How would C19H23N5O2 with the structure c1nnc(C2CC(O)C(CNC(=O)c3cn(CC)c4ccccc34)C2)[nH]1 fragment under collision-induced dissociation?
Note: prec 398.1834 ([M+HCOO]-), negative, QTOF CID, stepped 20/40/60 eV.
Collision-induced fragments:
{mz:134.0722 int:5 (C7H8N3-), mz:146.0721 int:7 (C8H8N3-), mz:162.0671 int:16 (C8H8N3O-), mz:164.0828 int:5 (C8H10N3O-), mz:187.0876 int:4 (C11H11N2O-), mz:334.1670 int:15 (C19H20N5O-), mz:352.1781 int:100 (C19H22N5O2-)}
